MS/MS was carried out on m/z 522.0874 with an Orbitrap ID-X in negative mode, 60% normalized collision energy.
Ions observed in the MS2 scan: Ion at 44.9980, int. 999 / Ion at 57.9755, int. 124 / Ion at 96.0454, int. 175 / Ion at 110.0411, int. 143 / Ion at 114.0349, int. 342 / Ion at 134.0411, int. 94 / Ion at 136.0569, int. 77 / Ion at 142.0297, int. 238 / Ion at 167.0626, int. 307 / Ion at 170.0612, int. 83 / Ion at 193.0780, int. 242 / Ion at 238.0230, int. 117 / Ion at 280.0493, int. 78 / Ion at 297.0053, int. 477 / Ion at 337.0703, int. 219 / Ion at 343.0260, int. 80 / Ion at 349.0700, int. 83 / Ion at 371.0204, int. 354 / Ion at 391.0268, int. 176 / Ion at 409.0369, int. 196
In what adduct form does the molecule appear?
[M+HCOO]-
Candidate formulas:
C21H15F4N5O2S (+2.0 ppm), C16H23Cl2F2N3O7 (+2.3 ppm), C17H15N7O10 (+2.4 ppm), C13H20F5NO12 (-2.9 ppm); 198 CHNOPSFCl formulas within 5 ppm
Q: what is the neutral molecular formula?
C21H15F4N5O2S
MS2 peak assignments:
409.0369 C20H8F3N4OS-, 193.0780 C10H10FN2O-, 167.0626 C8H8FN2O-, 114.0349 C8H4N-, 96.0454 C5H6NO-
Compound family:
Imidazolidines
Which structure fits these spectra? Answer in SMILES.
CNC(=O)c1ccc(N2C(=S)N(c3cnc(C#N)c(C(F)(F)F)c3)C(=O)C23CCC3)cc1F
What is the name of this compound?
apalutamide
